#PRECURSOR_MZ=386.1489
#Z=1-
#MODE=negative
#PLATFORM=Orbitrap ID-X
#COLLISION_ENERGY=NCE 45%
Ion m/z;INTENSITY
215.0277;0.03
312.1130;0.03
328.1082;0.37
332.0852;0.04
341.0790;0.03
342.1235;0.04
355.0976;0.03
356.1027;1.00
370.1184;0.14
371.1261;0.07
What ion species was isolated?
[M-H]-
Neutral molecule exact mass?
387.1583
Parent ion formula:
C23H20N3O3-
What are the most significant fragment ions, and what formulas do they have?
371.1261 C22H17N3O3-, 370.1184 C22H16N3O3-, 356.1027 C21H14N3O3-, 342.1235 C21H16N3O2-, 328.1082 C20H14N3O2-
What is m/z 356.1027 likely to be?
C21H14N3O3-
Losses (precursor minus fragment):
CH3 (a methyl radical) to 371.1261
Formula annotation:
C23H21N3O3
Hydrogen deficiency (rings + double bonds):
15
functional_groups:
methoxy; aniline nitrogen; benzene ring; pyrimidine
Elucidated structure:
COc1cc2ncnc(Nc3ccc(Oc4ccccc4)cc3C)c2cc1OC
Compound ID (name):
APS-2-79
